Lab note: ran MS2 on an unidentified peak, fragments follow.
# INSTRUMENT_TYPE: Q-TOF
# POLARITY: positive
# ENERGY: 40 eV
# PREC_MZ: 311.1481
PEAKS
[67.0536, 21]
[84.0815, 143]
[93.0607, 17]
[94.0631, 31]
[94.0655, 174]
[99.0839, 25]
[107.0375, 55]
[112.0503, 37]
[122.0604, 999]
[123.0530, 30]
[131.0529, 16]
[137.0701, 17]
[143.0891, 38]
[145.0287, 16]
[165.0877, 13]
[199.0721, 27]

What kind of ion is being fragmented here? [M+Na]+
Formula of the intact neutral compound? C15H20N4O2
2D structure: CCc1[nH]ccc1C(=O)NC(C)(c1noc(C)n1)C1CC1
Name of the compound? N-[1-cyclopropyl-1-(5-methyl-1,2,4-oxadiazol-3-yl)ethyl]-2-ethyl-1H-pyrrole-3-carboxamide
